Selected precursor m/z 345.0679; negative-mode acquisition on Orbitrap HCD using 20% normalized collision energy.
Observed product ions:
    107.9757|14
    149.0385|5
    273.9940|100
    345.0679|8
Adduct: [M-H]-
Neutral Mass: 346.0754
Formula: C14H19ClN2O4S
Smiles: O=C(O)C(CNS(=O)(=O)N1CCCC1)Cc1ccc(Cl)cc1
Name: 2-[(4-chlorophenyl)methyl]-3-[(pyrrolidine-1-sulfonyl)amino]propanoic acid
